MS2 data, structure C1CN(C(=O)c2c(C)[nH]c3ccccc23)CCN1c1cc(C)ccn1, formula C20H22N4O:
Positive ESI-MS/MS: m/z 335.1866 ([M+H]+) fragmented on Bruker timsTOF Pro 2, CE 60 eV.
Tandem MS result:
158.0609=999
152.1193=240
135.0926=462
130.0661=806
103.0551=398
96.0568=155
92.0502=92
77.0390=160
CCS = 179.2
